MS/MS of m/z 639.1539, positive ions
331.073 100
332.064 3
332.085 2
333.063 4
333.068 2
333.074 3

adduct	[2M+Na]+
formula	C14H16N2O4S
precursor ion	C28H32N4NaO8S2+
instrument	Bruker timsTOF Pro 2
collision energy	40 eV
ccs	234.9
